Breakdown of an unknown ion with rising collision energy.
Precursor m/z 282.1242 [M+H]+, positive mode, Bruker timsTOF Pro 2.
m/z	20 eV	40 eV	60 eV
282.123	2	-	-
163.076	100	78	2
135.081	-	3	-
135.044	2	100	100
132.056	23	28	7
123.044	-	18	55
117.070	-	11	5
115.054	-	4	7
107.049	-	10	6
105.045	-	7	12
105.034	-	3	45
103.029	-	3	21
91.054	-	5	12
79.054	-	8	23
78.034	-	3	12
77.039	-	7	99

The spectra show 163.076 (C10H11O2+) as the strongest signal at low energy, with 135.044 (C8H7O2+) taking its place at high energy.
Fragments	163.076 C10H11O2+, 135.044 C8H7O2+, 132.056 C7H6N3+, 123.044 C7H7O2+, 117.070 C9H9+, 105.045 C6H5N2+, 105.034 C7H5O+, 103.029 C6H3N2+
Formula	C16H15N3O2
Smiles	N#Cc1cccnc1NCc1ccc2c(c1)OCCCO2
